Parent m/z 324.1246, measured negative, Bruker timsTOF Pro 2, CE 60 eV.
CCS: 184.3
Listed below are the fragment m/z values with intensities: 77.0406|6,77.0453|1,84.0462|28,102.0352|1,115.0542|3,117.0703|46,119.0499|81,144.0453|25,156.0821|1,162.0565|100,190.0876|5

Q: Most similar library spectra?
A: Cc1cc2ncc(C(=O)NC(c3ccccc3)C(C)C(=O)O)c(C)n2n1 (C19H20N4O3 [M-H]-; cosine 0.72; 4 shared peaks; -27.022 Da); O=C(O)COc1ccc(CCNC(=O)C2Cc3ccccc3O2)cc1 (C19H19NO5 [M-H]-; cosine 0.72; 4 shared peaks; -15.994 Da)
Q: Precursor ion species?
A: [M-H]-
Q: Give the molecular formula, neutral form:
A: C19H19NO4
Q: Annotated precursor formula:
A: C19H18NO4-
Q: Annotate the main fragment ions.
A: 162.0565 C9H8NO2-, 119.0499 C8H7O-, 117.0703 C9H9-
Q: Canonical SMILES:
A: O=C(O)c1ccc(CNC(=O)C2CCOC2c2ccccc2)cc1
